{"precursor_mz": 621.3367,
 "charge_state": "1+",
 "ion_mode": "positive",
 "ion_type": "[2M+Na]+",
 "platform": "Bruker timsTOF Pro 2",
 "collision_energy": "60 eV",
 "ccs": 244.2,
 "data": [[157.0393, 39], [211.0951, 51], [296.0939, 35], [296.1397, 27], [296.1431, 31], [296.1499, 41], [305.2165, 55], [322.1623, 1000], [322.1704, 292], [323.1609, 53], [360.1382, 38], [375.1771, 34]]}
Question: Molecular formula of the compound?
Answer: C16H21N5O
Question: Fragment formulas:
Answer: 322.1623 C16H21N5NaO+; 157.0393 C9H5N2O+
Question: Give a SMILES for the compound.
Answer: Cn1nccc1C1CCCN(C(=O)c2n[nH]c3c2CCC3)C1
